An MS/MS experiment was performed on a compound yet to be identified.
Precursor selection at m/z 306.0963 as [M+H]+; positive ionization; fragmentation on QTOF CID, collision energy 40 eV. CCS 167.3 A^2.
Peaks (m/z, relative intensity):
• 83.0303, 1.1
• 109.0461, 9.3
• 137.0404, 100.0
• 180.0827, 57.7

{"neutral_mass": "305.0886", "precursor_ion": "C16H17FNO2S+", "fragments": "180.0827 C10H11FNO+; 137.0404 C8H6FO+; 109.0461 C7H6F+", "diagnostic_ions": "109.0461 = fluorobenzyl", "formula": "C16H16FNO2S", "rdbe": "9", "groups": "amide; benzene ring; aryl fluoride", "smiles": "S(=O)(CCNC(=O)c1cc(C)ccc1F)c1ccccc1"}
